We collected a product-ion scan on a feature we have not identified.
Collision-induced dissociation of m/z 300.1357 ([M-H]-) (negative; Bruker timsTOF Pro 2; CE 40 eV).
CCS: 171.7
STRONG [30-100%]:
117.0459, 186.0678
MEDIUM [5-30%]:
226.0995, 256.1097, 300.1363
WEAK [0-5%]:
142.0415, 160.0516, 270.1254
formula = C16H19N3O3
smiles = O=C(NC1CC(O)C12CCOCC2)c1c[nH]c2cccnc12
